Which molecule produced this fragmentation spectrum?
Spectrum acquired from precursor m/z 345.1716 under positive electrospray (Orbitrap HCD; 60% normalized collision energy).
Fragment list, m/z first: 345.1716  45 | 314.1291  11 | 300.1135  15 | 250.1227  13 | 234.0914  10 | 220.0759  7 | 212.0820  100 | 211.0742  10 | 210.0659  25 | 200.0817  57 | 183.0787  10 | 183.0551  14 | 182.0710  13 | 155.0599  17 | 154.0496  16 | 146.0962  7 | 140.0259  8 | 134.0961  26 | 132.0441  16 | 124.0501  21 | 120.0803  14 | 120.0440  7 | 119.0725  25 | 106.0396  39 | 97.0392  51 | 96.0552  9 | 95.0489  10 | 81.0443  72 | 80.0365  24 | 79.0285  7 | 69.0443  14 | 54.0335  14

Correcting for [M+H]+, the parent compound comes out at 345.1716 - 1.0073 = 344.1643 Da.
My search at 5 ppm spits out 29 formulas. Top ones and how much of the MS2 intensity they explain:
C18H21FN4O2 -1.5 ppm, 95%
C21H20N4O +1.8 ppm, 98%
C11H18F2N10O +2.9 ppm, 85%
The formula C21H20N4O best accounts for the observed fragments, at +1.8 ppm and RDBE 14.
Breaking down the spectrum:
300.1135 C19H14N3O+, loss of C2H7N
212.0820 C12H10N3O+, loss of C9H11N
210.0659 C12H8N3O+, loss of C9H13N
134.0961 C9H12N+, loss of C12H9N3O
119.0725 C8H9N+, loss of C13H12N3O
Substructure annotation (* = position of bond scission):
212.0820 *c1c(-c2ccccc2O)nc2cnccn12
210.0659 *c1c(-c2ccccc2O)nc2cnccn12
134.0961 *Nc1c(C)cccc1CC
The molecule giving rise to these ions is CCc1cccc(C)c1Nc1c(-c2ccccc2O)nc2cnccn12 (C21H20N4O).
